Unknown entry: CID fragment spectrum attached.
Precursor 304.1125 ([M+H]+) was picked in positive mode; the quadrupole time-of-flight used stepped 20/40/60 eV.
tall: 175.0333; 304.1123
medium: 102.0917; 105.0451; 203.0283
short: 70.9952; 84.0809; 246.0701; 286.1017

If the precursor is [M+H]+, then M = 304.1125 - 1.0073 = 303.1052 Da.
A 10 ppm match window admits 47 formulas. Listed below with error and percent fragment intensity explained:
C9H16F3N3O5 +3.4 ppm, 86%
C15H17N3O2S +3.5 ppm, 100%
C14H19ClFNO3 +4.9 ppm, 88%
C13H19FNO4P +5.4 ppm, 88%
C8H14FN9OS +8.6 ppm, 100%
Rather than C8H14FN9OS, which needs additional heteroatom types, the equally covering C15H17N3O2S is selected (+3.5 ppm, RDBE 9).
Breaking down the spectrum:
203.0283 C10H7N2OS+, loss of C5H11NO
175.0333 C9H7N2S+, loss of C6H11NO2
102.0917 C5H12NO+, loss of C10H6N2OS
Substructure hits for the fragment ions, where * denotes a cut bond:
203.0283 *C(=O)Cc1csc(-c2ccccn2)n1
175.0333 *Cc1csc(-c2ccccn2)n1
102.0917 *N1CCOC(C)C1
The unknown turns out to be 1-(2-methylmorpholin-4-yl)-2-[2-(pyridin-2-yl)-1,3-thiazol-4-yl]ethan-1-one; its formula is C15H17N3O2S and its SMILES is CC1CN(C(=O)Cc2csc(-c3ccccn3)n2)CCO1.
